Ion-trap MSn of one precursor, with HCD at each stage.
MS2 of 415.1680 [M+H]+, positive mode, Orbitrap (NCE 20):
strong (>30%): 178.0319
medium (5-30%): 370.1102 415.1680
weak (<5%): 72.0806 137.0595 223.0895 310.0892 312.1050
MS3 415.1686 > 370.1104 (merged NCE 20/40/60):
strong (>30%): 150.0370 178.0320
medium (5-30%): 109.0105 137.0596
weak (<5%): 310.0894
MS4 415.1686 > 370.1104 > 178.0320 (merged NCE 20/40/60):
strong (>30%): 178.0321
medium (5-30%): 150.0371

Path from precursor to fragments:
C22H27N2O4S+ -(C2H7N)-> C20H20NO4S+ -(C11H12O3)-> C9H8NOS+
FORMULA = C22H26N2O4S
CLASS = Benzothiazepines
SMILES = COc1ccc(C2Sc3ccccc3N(CCN(C)C)C(=O)C2OC(C)=O)cc1
NAME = diltiazem
